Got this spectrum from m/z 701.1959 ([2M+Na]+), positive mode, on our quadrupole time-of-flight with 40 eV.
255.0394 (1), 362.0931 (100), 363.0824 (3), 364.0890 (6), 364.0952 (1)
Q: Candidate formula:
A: C18H17N3O2S
